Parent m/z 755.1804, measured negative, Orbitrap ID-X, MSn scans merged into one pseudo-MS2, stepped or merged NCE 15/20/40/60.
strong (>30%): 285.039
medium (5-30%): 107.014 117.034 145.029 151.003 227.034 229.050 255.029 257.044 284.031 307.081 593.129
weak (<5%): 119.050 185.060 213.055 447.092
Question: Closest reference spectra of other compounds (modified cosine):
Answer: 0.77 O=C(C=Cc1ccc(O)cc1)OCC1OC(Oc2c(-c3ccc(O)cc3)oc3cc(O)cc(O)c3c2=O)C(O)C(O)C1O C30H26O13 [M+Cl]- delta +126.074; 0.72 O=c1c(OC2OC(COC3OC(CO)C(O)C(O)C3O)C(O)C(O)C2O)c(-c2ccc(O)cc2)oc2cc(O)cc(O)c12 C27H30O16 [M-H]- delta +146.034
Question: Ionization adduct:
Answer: [M-H]-
Question: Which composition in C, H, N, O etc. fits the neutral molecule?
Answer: C36H36O18
Question: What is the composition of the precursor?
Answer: C36H35O18-
Question: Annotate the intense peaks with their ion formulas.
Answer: 285.039 C15H9O6-; 151.003 C7H3O4-; 145.029 C9H5O2-
Question: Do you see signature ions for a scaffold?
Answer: 151.003 = flavonoid A-ring RDA ion (1,3A-)
Question: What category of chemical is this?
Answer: Flavonoids / Flavonoid glycosides
Question: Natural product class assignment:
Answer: Shikimates and Phenylpropanoids / Flavonoids / Flavonols
Question: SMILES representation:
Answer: O=C(C=Cc1ccc(O)cc1)OC1C(Oc2c(-c3ccc(O)cc3)oc3cc(OC4OC(CO)C(O)C(O)C4O)cc(O)c3c2=O)OC(CO)C(O)C1O
Question: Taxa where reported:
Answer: Ononis vaginalis, Allium victorialis
